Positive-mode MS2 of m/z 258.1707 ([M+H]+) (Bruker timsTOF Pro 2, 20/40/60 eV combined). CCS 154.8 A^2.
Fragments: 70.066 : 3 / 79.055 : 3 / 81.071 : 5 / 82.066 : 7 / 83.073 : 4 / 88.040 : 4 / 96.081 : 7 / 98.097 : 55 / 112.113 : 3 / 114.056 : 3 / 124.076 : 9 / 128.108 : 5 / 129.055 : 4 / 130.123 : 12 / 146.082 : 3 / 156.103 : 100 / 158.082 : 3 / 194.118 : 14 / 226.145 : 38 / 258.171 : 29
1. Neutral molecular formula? C13H23NO4
2. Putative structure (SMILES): CCC(C(=O)OC)C(=O)N1CCC(C)C(OC)C1
